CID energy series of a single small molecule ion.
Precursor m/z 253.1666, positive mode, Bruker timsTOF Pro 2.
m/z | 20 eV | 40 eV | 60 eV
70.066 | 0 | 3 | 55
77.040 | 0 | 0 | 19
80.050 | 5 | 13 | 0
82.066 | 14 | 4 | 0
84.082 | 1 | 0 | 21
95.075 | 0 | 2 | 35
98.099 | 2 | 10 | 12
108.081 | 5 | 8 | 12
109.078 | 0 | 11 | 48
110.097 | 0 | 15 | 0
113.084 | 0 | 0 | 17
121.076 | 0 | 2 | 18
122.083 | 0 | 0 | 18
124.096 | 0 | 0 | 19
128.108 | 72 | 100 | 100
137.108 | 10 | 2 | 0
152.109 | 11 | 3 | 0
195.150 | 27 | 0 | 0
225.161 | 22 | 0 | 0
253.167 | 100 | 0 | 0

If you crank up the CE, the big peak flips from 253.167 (C12H21N4O2+) to 128.108 (C7H14NO+).
Which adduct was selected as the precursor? [M+H]+
Based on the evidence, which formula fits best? C12H20N4O2
Top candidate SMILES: CC1CN(Cc2cn(C3COC3)nn2)CC(C)O1
